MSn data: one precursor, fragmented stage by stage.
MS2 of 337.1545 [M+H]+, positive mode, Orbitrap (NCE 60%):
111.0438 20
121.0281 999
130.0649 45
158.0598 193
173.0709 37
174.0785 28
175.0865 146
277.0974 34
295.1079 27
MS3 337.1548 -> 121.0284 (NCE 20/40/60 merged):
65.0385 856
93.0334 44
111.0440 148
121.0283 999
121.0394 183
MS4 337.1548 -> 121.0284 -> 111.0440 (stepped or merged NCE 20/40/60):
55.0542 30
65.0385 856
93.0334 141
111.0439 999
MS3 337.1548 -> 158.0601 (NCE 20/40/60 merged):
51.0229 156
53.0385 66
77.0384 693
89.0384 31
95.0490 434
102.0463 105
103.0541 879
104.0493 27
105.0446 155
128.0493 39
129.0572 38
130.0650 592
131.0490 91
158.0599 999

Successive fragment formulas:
C20H21N2O3+ -(C13H16N2O)-> C7H5O2+
C20H21N2O3+ -(C10H13NO2)-> C10H8NO+
Best-fit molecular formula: C20H20N2O3
Structure, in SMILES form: CC(C)Oc1ccc(C(=O)NCc2cncc(-c3ccoc3)c2)cc1
